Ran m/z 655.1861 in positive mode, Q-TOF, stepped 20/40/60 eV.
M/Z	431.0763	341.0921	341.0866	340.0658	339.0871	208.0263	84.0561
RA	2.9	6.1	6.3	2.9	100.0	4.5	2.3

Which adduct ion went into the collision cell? [2M+Na]+
What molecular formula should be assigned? C15H16N4O2S
Candidate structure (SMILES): CCOC(=O)c1cc2cc(NCc3nncn3C)ccc2s1
Name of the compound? ethyl 5-{[(4-methyl-4H-1,2,4-triazol-3-yl)methyl]amino}-1-benzothiophene-2-carboxylate
